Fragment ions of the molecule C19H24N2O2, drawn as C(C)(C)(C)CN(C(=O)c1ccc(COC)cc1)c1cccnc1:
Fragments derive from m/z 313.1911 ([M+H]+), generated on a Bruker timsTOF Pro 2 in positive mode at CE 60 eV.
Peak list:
195.092:5 182.084:5 149.061:13 148.076:23 121.065:6 118.042:22 117.058:46 116.050:6 107.061:7 96.045:4 90.047:88 89.039:100
